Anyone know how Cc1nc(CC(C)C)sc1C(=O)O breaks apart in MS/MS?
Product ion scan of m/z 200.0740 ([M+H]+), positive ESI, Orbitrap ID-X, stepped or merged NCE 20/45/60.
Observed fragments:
44.9792:4
68.0492:3
69.9869:4
70.9948:3
72.0026:2
73.0104:7
87.0135:2
100.0213:2 "C4H6NS+"
111.0136:3 "C5H5NS+"
112.0215:3 "C5H6NS+"
113.0292:10 "C5H7NS+"
114.0371:5 "C5H8NS+"
140.0165:6 "C6H6NOS+"
144.0113:4 "C5H6NO2S+"
157.0192:47 "C6H7NO2S+"
158.0270:9 "C6H8NO2S+"
170.0271:3 "C7H8NO2S+"
185.0506:3 "C8H11NO2S+"
200.0739:100 "C9H14NO2S+"
